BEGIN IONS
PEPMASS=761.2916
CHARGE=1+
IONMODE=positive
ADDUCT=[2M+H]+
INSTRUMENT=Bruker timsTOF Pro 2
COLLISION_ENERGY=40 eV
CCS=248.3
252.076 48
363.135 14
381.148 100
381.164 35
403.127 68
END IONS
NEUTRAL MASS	380.1406
FORMULA	C18H24N2O5S
